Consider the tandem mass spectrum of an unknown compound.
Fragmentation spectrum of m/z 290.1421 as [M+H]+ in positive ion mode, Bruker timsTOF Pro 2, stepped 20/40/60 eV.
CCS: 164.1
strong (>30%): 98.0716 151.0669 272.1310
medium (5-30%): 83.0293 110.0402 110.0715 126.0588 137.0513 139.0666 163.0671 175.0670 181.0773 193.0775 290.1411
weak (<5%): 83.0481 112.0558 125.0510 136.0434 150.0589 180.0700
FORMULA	C14H16FN5O
SMILES	CCc1nc(CN2CCC(=O)Nc3cc(F)ccc32)n[nH]1
NAME	5-[(5-ethyl-1H-1,2,4-triazol-3-yl)methyl]-8-fluoro-2,3,4,5-tetrahydro-1H-1,5-benzodiazepin-2-one
